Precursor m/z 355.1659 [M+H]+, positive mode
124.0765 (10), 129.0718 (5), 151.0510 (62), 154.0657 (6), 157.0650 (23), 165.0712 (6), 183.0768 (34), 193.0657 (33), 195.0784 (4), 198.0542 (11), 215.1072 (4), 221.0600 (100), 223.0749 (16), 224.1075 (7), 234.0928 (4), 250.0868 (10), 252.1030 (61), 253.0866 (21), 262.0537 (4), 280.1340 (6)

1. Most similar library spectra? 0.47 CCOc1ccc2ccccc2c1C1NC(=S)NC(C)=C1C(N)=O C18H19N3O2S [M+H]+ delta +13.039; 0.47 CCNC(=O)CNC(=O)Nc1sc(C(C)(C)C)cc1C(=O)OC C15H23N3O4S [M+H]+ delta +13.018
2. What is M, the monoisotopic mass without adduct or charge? 354.1580
3. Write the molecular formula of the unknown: C20H22N2O4
4. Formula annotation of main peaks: 253.0866 C16H13O3+; 252.1030 C16H14NO2+; 183.0768 C8H11N2O3+; 157.0650 C11H9O+; 151.0510 C7H7N2O2+
5. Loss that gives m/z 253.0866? C4H10N2O
6. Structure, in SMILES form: CCOc1ccc2ccccc2c1C1NC(=O)N(C)C(C)=C1C(=O)OC
7. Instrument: Bruker timsTOF Pro 2
8. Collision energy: 40 eV
9. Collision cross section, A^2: 178.9
